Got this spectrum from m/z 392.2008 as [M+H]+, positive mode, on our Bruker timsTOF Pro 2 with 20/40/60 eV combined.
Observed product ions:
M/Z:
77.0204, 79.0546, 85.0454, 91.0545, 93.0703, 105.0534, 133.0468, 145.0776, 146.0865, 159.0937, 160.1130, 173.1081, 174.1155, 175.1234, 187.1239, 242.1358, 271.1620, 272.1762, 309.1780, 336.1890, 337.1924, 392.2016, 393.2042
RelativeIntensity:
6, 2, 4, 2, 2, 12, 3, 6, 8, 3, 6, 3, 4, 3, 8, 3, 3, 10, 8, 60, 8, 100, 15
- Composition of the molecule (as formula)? C18H23F2N7O
- Total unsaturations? 10
- SMILES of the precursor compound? CC1(C(=O)NCC23CCCC2CN(c2ccc4nnnn4n2)C3)CC(F)(F)C1
